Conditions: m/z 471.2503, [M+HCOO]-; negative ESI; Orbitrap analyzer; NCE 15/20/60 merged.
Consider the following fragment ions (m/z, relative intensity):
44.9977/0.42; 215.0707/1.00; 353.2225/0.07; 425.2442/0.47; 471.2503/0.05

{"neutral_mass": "426.2519", "fragments": "425.2442 C25H33N2O4-, 353.2225 C22H29N2O2-, 215.0707 C13H11O3-", "formula": "C25H34N2O4", "smiles": "Cc1cc(OC(C)C(=O)NC2CC(C)(C)NC(C)(C)C2)c2c3c(c(=O)oc2c1)CCC3"}
